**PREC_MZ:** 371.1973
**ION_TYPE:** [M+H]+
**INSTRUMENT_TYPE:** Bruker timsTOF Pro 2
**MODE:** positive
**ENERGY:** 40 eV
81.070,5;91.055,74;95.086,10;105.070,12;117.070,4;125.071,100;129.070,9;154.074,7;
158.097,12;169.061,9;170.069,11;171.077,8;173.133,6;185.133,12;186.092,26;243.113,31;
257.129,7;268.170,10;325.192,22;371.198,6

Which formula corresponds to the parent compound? C21H26N2O4
Compound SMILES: Cn1c(COC(=O)C2(Cc3ccccc3)CCCCC2)cc(=O)n(C)c1=O
